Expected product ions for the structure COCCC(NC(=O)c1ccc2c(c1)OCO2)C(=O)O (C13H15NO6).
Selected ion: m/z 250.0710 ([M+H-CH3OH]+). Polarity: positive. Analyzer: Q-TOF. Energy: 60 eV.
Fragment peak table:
-----
  90.0331 19 "C6H4N+"
  121.0298 100 "C7H5O2+"
  148.0402 74 "C8H6NO2+"
  149.0231 26 "C8H5O3+"
  174.0546 19 "C10H8NO2+"
  179.0569 11 "C9H9NO3+"
-----
Collision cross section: 150.7
